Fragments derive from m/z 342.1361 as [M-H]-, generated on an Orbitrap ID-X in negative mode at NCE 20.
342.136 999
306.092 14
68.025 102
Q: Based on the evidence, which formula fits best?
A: C20H17N5O
Q: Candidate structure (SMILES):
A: CCc1ccc(-c2cc(C(=O)Nn3cnnc3)c3ccccc3n2)cc1
